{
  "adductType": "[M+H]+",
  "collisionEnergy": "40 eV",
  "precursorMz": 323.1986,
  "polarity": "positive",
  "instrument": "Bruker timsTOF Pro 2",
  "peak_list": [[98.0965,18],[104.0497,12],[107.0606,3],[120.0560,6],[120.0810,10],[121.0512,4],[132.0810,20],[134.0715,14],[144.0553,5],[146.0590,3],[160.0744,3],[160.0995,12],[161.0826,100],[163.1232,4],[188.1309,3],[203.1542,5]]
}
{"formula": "C18H22N6", "name": "3-{[1-(4-phenylpiperazin-1-yl)propan-2-yl]amino}pyrazine-2-carbonitrile", "smiles": "CC(CN1CCN(c2ccccc2)CC1)Nc1nccnc1C#N"}
